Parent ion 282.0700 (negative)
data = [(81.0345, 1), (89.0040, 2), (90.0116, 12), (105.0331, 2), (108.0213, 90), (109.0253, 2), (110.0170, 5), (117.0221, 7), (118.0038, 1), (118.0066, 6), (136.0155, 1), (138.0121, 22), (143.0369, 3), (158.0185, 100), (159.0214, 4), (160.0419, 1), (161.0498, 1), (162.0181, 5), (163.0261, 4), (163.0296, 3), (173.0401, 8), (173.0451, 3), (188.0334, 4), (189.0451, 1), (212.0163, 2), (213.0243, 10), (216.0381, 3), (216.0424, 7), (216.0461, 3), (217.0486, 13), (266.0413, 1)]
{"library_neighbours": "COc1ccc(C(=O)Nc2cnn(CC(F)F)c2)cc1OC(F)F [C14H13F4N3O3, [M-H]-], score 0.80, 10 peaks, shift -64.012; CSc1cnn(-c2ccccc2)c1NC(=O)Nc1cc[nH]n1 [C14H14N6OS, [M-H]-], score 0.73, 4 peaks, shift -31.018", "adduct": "[M-H]-", "candidate_formulas": "C12H11F2N3O3 (+1.5 ppm), C9H12F3N3O4 (-2.5 ppm), C10H16F2NO4P (-4.3 ppm); 32 CHNOPSFCl formulas within 10 ppm", "formula": "C12H11F2N3O3", "smiles": "c1[nH]ncc1NC(=O)c1ccc(OC(F)F)c(OC)c1", "instrument": "Bruker timsTOF Pro 2", "collision_energy": "40 eV", "ccs": "163.0"}
